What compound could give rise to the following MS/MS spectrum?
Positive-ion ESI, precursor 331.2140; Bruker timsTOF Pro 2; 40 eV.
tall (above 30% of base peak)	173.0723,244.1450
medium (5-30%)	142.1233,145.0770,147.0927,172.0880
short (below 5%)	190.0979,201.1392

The [M+H]+ assignment implies a neutral mass of 331.2140 - 1.0073 = 330.2067 Da.
A 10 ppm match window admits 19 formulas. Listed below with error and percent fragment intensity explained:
C9H28FN8O2P +3.1 ppm, 58%
C18H26N4O2 +3.5 ppm, 69%
C13H27ClN8 +6.1 ppm, 47%
C11H23FN10O +8.1 ppm, 43%
C18H26N4O2 is favoured by the fragmentation data (+3.5 ppm; RDBE 8).
Working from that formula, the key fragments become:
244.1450 C14H18N3O+, loss of morpholine (C4H9NO)
190.0979 C10H12N3O+, loss of C8H15NO
173.0723 C10H9N2O+, loss of C8H18N2O
172.0880 C10H10N3+, loss of C8H17NO2
147.0927 C9H11N2+, loss of C9H16N2O2
145.0770 C9H9N2+, loss of C9H18N2O2
142.1233 C8H16NO+, loss of C10H11N3O
Fragment-to-structure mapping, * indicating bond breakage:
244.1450 *CC(C)(C)NC(=O)c1ccc2nc(C)n(C)c2c1
190.0979 *NC(=O)c1ccc2nc(C)n(C)c2c1
173.0723 *C(=O)c1ccc2nc(C)n(C)c2c1
147.0927 *c1ccc2nc(C)n(C)c2c1
The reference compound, Cc1nc2ccc(C(=O)NC(C)(C)CN3CCOCC3)cc2n1C, has the formula C18H26N4O2.
